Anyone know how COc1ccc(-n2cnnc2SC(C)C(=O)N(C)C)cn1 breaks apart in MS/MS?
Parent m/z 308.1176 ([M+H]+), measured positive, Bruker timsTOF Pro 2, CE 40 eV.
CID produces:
LARGE (over 30%): 167.028, 235.066 [C10H11N4OS+] | MEDIUM (5 to 30%): 72.081 [C4H10N+], 177.078 [C8H9N4O+], 209.050 [C8H9N4OS+], 237.064, 263.060 [C11H11N4O2S+] | SMALL (up to 5%): 69.045, 100.076 [C5H10NO+], 135.056, 150.066, 152.005, 169.025
